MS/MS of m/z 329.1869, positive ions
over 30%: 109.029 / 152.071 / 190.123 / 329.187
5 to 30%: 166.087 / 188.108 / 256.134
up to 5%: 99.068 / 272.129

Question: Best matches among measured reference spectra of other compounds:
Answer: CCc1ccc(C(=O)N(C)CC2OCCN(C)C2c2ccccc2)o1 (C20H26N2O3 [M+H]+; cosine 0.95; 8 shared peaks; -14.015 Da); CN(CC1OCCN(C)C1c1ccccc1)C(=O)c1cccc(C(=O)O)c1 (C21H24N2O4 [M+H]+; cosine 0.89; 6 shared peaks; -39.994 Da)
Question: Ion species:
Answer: [M+H]+
Question: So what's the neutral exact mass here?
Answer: 328.1787
Question: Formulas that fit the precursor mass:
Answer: C12H30ClN4O2P (+0.4 ppm), C16H31ClF2S (-2.1 ppm), C19H24N2O3 (+2.8 ppm), C13H26F2N2O5 (-4.1 ppm); 37 CHNOPSFCl formulas within 10 ppm
Question: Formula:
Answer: C19H24N2O3
Question: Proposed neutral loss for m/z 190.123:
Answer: C7H9NO2
Question: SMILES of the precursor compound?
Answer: Cc1ccoc1C(=O)N(C)CC1OCCN(C)C1c1ccccc1
Question: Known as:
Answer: N,3-dimethyl-N-{[(2S,3S)-4-methyl-3-phenylmorpholin-2-yl]methyl}furan-2-carboxamide
Question: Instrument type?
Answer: Bruker timsTOF Pro 2
Question: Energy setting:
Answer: 20 eV
Question: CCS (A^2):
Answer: 179.2
